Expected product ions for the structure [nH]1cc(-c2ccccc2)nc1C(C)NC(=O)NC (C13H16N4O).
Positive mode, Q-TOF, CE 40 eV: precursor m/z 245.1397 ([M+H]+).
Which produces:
tall (over 30%) | 118.066; 171.092 [C11H11N2+]; 91.055
medium (5 to 30%) | 117.058
short (up to 5%) | 145.076 [C9H9N2+]
